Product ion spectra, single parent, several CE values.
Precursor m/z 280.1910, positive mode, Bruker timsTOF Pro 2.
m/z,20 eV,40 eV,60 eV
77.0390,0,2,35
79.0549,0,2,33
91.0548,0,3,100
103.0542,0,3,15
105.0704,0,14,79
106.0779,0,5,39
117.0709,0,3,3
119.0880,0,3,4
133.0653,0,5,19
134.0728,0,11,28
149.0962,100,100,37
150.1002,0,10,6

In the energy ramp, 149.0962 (C10H13O+) starts as the base peak and 91.0548 (C7H7+) ends as it.
adduct: [M+H]+
formula: C16H25NO3
smiles: COc1c(C)cc(CNCC2(O)CCOCC2)cc1C
